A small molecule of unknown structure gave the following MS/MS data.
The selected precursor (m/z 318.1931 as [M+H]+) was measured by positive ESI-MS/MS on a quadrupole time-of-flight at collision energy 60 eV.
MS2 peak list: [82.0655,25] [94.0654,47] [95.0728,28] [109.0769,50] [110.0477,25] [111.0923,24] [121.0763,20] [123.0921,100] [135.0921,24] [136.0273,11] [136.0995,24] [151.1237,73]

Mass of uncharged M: 317.1852
Calculated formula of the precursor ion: C16H24N5O2+
Give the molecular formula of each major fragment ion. 151.1237 C9H15N2+, 136.0995 C8H12N2+, 135.0921 C8H11N2+, 123.0921 C7H11N2+, 111.0923 C6H11N2+, 109.0769 C6H9N2+, 94.0654 C6H8N+, 82.0655 C5H8N+
Fragment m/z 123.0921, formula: C7H11N2+
Which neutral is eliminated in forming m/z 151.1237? C7H9N3O2
Based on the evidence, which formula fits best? C16H23N5O2
From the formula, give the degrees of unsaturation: 8
Structural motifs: methoxy; urea; pyridine; pyrazole
What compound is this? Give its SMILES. COc1ncccc1NC(=O)NC(C)Cc1c(C)nn(C)c1C
Common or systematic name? 1-(2-methoxypyridin-3-yl)-3-[1-(1,3,5-trimethyl-1H-pyrazol-4-yl)propan-2-yl]urea
